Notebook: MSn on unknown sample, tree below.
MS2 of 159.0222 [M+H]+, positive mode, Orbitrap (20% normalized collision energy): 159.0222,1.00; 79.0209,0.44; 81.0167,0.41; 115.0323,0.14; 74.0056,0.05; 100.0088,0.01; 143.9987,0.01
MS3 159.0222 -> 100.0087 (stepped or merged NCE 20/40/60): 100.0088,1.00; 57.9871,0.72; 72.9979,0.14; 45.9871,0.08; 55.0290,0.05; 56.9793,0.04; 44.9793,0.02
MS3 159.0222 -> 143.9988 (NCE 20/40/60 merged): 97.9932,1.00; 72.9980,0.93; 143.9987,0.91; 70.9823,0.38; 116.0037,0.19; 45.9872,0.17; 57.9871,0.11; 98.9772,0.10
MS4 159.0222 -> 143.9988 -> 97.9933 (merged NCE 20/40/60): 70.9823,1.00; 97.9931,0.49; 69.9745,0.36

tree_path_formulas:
C5H7N2O2S+ -(C2H3O2)-> C3H4N2S+
C5H7N2O2S+ -(CH3)-> C4H4N2O2S+ -(CH2O2)-> C3H2N2S+
- Chemical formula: C5H6N2O2S
- Annotated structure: CNc1ncc(C(=O)O)s1
